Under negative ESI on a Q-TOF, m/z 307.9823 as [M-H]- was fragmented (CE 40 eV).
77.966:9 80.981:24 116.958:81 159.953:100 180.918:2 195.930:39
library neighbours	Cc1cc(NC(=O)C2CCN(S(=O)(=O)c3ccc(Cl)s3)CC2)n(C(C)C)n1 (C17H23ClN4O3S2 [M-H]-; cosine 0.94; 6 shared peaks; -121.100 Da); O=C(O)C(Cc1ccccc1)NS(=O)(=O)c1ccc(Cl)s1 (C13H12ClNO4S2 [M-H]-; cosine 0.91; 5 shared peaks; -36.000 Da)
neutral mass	308.9896
formula	C10H12ClNO4S2
precursor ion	C10H11ClNO4S2-
fragments	195.930 C4H3ClNO2S2-; 159.953 C4H2NO2S2-; 116.958 C4H2ClS-; 80.981 C4HS-; 77.966 NO2S-
smiles	O=C(O)C1(NS(=O)(=O)c2ccc(Cl)s2)CCCC1
